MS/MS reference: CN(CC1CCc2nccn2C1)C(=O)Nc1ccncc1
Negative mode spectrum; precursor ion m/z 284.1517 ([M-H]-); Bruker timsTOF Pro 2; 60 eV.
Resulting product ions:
80.0390 -> 50.9 = C4H4N2-
81.0466 -> 2.7 = C4H5N2-
93.0470 -> 100.0 = C5H5N2-
119.0260 -> 5.0 = C6H3N2O-
119.0617 -> 2.4 = C7H7N2-
121.0768 -> 8.9 = C7H9N2-
CCS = 172.7
